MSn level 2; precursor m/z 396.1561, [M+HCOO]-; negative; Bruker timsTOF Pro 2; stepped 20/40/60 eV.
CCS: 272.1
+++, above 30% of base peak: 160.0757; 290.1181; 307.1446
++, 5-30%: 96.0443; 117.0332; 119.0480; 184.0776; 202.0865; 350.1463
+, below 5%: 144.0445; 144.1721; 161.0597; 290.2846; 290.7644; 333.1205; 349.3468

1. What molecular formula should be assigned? C20H21N3O3
2. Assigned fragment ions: 307.1446 C19H19N2O2-, 290.1181 C19H16NO2-, 160.0757 C10H10NO-
3. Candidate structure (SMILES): CC(NC(=O)CC(NC(N)=O)c1ccccc1)c1cc2ccccc2o1
